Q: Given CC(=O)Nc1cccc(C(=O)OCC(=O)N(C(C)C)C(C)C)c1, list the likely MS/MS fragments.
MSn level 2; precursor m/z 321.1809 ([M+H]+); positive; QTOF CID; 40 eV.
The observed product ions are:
162.0556:100 134.0605:70 106.0654:5 93.0336:10 92.0495:18 65.0387:4
